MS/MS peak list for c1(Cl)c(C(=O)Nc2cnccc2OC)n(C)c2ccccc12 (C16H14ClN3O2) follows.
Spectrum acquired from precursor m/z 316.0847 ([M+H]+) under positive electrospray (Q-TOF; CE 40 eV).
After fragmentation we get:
123.000 = 12 / 123.056 = 5 / 125.016 = 5 / 131.074 = 17 / 136.027 = 15 / 151.051 = 100 / 164.027 = 14 / 166.043 = 7 / 192.022 = 37 / 264.077 = 6 / 265.085 = 6 / 266.093 = 5
Collision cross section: 172.4
